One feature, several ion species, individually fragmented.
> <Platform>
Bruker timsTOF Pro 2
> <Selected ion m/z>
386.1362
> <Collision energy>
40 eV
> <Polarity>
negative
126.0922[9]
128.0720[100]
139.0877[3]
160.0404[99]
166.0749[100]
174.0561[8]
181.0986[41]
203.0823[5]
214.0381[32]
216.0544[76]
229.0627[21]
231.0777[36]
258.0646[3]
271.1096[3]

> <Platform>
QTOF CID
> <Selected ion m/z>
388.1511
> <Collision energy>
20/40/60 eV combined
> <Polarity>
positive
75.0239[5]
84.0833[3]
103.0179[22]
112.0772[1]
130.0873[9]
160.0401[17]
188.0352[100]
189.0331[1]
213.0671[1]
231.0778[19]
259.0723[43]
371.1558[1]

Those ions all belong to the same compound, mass 387.1435 from 386.1362 as [M-H]-, 387.1438 from 388.1511 as [M+H]+.
1. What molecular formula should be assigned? C19H21N3O6
2. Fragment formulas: from the [M+H]+ precursor, 259.0723 C13H11N2O4+; 231.0778 C12H11N2O3+; 188.0352 C10H6NO3+; 160.0401 C9H6NO2+; 103.0179 C7H3O+
3. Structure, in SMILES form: CN(CC(=O)N1CCCC(C(=O)O)C1)C(=O)c1ccc2c(c1)C(=O)N(C)C2=O
